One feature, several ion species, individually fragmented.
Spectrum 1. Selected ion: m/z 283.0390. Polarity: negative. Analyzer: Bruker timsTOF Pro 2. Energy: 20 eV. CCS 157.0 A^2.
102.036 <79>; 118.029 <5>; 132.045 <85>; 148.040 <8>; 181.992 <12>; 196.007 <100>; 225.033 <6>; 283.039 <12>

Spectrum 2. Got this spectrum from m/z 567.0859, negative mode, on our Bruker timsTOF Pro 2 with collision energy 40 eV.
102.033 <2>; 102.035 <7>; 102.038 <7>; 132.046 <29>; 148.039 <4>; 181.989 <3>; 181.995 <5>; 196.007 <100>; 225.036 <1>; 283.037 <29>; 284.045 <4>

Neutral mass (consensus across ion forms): 284.0463 from 283.0390 as [M-H]-; 284.0466 from 567.0859 as [2M-H]-
Q: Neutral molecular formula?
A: C11H12N2O5S
Q: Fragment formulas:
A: from the [M-H]- precursor, 225.033 C9H9N2O3S-; 196.007 C8H6NO3S-; 181.992 C7H4NO3S-; 132.045 C8H6NO-; 102.036 C7H4N-
Q: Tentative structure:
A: COc1cc(C#N)ccc1S(=O)(=O)N(C)CC(=O)O
